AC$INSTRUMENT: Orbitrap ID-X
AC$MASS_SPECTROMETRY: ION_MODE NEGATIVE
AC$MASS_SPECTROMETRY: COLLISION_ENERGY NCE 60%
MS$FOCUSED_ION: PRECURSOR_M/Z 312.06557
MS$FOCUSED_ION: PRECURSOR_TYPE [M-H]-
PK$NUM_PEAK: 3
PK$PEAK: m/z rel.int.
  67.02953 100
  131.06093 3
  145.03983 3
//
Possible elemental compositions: C15H12ClN5O (-0.6 ppm), C9H17Cl2F4N3 (-2.3 ppm), C18H10F3NO (+4.5 ppm); 30 CHNOPSFCl formulas within 5 ppm. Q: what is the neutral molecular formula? C15H12ClN5O. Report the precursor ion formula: C15H11ClN5O-. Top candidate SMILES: Cc1c(Cl)cccc1NC(=O)c1ccc(-n2ccnc2)nn1.
